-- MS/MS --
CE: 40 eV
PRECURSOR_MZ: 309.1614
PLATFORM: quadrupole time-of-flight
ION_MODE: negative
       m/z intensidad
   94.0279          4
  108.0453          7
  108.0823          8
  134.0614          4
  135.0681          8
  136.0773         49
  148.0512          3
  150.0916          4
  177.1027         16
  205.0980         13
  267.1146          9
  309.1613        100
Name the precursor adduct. [M-H]-. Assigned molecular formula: C19H22N2O2. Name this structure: 4-(3-phenylpyrrolidine-1-carbonyl)-6-(propan-2-yl)pyridin-2-ol. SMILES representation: CC(C)c1cc(C(=O)N2CCC(c3ccccc3)C2)cc(O)n1.
